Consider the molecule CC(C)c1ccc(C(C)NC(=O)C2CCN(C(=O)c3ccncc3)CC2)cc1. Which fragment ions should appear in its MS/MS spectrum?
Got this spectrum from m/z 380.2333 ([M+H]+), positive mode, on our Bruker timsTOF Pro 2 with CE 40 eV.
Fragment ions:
380.234: 84, 234.124: 9, 189.103: 6, 187.075: 4, 171.092: 4, 147.117: 100, 145.076: 6, 127.087: 4, 119.086: 4, 105.070: 10, 82.066: 6, 80.050: 25
